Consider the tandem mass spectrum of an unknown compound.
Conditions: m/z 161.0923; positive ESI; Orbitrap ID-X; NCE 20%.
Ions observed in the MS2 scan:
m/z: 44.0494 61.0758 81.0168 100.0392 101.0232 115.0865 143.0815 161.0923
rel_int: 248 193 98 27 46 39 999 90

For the [M+H]+ case the neutral comes to 161.0923 - 1.0073 = 160.0850 Da.
Unique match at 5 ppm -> C6H12N2O3 (+1.4 ppm, RDBE = 2)
Given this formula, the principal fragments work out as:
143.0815 C6H11N2O2+, loss of water (H2O)
115.0865 C5H11N2O+, loss of formic acid (or H2O + CO) (CH2O2)
101.0232 C4H5O3+, loss of C2H8N2
61.0758 C2H9N2+, loss of C4H4O3
44.0494 C2H6N+, loss of C4H7NO3
Answer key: Daminozide (C6H12N2O3); SMILES CN(C)NC(=O)CCC(=O)O
To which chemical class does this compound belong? Fatty Acyls / Fatty acids and conjugates
